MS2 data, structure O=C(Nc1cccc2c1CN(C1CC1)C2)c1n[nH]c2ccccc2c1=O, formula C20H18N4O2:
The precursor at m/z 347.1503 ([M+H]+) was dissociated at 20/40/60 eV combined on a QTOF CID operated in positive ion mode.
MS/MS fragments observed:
347.1514; 1000 [C20H19N4O2+]
145.0401; 558 [C8H5N2O+]
175.1234; 405 [C11H15N2+]
173.0352; 241 [C9H5N2O2+]
90.0347; 170 [C6H4N+]
117.0455; 121 [C7H5N2+]
199.0873; 112 [C12H11N2O+]
278.0932; 98 [C16H12N3O2+]
173.1081; 95 [C11H13N2+]
120.0815; 76 [C8H10N+]
329.1406; 74 [C20H17N4O+]
345.1353; 67
89.0395; 65 [C7H5+]
143.0729; 62 [C10H9N+]
146.0960; 57 [C10H12N+]
234.1021; 57 [C15H12N3+]
133.0771; 55 [C8H9N2+]
158.0962; 55 [C11H12N+]
201.1030; 50 [C12H13N2O+]
